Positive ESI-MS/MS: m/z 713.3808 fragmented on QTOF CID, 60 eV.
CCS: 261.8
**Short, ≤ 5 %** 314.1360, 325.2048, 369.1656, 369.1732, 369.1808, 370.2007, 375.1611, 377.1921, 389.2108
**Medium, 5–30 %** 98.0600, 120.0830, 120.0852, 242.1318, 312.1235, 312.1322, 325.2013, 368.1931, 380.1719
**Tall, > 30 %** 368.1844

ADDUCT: [2M+Na]+
NEUTRAL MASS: 345.1965
FORMULA: C18H24FN5O
FRAGMENTS: 312.1235 C14H16FN5NaO+; 98.0600 C5H8NO+
NAME: 4-[(1-tert-butyl-1H-1,2,3-triazol-4-yl)methyl]-1-[(3-fluorophenyl)methyl]piperazin-2-one
SMILES: CC(C)(C)n1cc(CN2CCN(Cc3cccc(F)c3)C(=O)C2)nn1
